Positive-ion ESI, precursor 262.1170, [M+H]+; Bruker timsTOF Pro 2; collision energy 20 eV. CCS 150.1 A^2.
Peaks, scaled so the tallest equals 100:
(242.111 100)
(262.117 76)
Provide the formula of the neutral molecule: C11H14F3N3O. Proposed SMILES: O=C(c1cn[nH]c1C(F)(F)F)N1CCCCCC1.
